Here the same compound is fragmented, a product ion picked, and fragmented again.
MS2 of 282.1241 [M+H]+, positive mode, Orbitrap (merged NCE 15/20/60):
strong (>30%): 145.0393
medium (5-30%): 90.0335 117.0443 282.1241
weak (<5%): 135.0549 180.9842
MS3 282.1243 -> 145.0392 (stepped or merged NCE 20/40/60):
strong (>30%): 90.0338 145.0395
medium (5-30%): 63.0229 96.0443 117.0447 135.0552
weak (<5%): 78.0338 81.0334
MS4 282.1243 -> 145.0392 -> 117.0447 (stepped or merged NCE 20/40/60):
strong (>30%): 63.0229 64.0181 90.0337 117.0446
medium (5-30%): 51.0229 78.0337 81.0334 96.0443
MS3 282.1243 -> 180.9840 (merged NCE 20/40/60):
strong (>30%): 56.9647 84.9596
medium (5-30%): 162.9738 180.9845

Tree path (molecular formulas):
C16H16N3O2+ -(C8H11NO)-> C8H5N2O+ -(CO)-> C7H5N2+
Predicted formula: C16H15N3O2
Structural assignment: COc1cc(C)ccc1NC(=O)c1cnn2ccccc12
